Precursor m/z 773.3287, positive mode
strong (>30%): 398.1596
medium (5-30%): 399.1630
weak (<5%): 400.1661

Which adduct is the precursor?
[2M+Na]+
Neutral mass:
375.1695
Anyone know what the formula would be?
C21H21N5O2
Which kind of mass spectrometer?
Bruker timsTOF Pro 2
Collision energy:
20 eV
Collision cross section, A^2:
274.1
